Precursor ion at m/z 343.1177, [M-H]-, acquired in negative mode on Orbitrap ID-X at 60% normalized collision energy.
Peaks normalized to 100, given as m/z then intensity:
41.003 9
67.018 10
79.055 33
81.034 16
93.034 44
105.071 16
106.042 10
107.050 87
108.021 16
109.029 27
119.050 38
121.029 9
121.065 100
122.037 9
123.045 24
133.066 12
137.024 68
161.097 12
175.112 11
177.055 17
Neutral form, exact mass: 344.1260
Precursor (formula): C19H19O6-
Mass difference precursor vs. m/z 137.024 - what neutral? C12H14O3
Assigned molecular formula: C19H20O6
How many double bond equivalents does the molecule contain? 10
Structural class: Gamma butyrolactones
Give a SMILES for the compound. CC1CC2(O)OC(=O)C3=C2C(CCC3)C12CC(c1ccoc1)OC2=O
